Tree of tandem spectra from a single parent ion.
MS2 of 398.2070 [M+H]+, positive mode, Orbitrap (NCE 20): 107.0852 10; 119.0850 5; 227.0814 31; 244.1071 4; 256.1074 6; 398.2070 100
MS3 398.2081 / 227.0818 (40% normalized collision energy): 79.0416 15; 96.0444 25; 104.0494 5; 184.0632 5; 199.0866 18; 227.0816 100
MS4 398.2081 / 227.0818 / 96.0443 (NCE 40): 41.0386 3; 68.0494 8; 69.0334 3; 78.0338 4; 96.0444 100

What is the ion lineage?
C22H28N3O4+, minus C9H17NO2 gives C13H11N2O2+, minus C8H5NO gives C5H6NO+
FORMULA	C22H27N3O4
SMILES	Cc1cc(Oc2ccncc2)ccc1NC(=O)NCC12CCC(CO)(CC1)OC2
